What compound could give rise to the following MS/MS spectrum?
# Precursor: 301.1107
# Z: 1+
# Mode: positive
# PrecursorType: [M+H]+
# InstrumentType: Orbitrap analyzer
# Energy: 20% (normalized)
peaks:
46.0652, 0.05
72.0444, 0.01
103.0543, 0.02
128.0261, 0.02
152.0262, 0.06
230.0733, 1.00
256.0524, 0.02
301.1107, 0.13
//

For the [M+H]+ case the neutral comes to 301.1107 - 1.0073 = 300.1034 Da.
Formula: C17H17ClN2O, +1.6 ppm, RDBE 10 (one of 21 candidates at 5 ppm).
Breaking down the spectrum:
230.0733 C14H13ClN+, loss of C3H5NO
152.0262 C8H7ClN+, loss of C9H11NO
46.0652 C2H8N+, loss of C15H10ClNO
Best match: CCN=C1Nc2ccc(Cl)cc2C(C)(c2ccccc2)O1 [C17H17ClN2O]
A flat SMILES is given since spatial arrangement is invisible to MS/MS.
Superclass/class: Benzoxazines
